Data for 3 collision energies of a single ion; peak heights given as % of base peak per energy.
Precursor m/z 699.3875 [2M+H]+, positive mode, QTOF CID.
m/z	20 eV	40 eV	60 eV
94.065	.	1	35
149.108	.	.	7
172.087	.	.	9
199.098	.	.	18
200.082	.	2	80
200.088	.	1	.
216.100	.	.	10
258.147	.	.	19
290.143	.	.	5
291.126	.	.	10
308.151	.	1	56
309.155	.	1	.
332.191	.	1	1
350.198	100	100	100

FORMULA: C20H23N5O
SMILES: CC(C)N(Cc1cccnc1)C(=O)c1cccc(Nc2cnn(C)c2)c1
